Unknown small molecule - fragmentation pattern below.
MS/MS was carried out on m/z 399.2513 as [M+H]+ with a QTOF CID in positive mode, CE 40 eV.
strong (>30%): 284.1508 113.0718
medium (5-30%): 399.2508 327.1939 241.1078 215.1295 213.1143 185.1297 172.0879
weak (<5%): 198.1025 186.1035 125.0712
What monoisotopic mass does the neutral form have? 398.2430
Best-matching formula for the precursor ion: C21H31N6O2+
Write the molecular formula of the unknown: C21H30N6O2
Present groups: tertiary amine; urea; benzene ring; morpholine
Structure, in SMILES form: C(CNC(=O)N1CCn2c(Cc3ccccc3)nnc2C1)N1CCOCC1(C)C
